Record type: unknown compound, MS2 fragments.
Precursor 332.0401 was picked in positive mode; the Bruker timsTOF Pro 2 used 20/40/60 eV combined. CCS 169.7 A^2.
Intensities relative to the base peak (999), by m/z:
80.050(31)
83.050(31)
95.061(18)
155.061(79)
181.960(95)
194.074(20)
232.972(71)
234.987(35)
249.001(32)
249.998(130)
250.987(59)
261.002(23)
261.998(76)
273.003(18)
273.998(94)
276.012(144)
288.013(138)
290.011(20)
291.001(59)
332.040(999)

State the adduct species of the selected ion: [M+H]+. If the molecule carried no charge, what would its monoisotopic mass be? 331.0320. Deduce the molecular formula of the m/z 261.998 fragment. C11H9BrN3+. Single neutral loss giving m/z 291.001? C3H5. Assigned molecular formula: C15H14BrN3O. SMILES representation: Brc1ccc(-c2nccc(N3C4COCC3C4)n2)cc1.
